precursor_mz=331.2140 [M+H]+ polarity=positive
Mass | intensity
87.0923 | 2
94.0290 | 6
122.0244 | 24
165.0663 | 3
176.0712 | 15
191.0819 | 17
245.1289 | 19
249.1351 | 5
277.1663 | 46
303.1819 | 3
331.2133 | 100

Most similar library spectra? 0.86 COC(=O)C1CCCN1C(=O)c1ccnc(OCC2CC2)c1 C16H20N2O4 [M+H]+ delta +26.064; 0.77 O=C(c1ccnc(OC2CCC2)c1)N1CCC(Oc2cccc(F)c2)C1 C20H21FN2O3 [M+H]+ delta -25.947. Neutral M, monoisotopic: 330.2056. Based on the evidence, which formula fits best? C18H26N4O2. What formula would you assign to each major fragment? 277.1663 C14H21N4O2+, 245.1289 C14H17N2O2+, 191.0819 C10H11N2O2+, 176.0712 C10H10NO2+, 122.0244 C6H4NO2+. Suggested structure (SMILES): O=C(c1ccnc(OC2CCC2)c1)N1CCC(N2CCNCC2)C1. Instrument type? Bruker timsTOF Pro 2. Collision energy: stepped 20/40/60 eV. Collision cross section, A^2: 187.4.
